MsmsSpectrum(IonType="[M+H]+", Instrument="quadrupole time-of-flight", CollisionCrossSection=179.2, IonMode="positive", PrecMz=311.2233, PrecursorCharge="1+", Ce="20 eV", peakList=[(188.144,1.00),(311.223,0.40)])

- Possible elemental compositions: C19H26N4 (+0.9 ppm), C15H31FO5 (+1.5 ppm), C18H31ClN2 (-5.0 ppm); 15 CHNOPSFCl formulas within 10 ppm
- Write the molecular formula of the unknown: C19H26N4
- Total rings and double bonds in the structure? 9
- Groups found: tertiary amine, benzene ring, pyrrolidine
- Best-matching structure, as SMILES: CCc1ccc(C2CCN(Cc3nnc4n3CCCC4)C2)cc1
